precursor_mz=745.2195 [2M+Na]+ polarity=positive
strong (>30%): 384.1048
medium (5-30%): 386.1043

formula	C19H20FNO3S
rdbe	10
instrument	Bruker timsTOF Pro 2
collision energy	20/40/60 eV combined
ccs	265.4
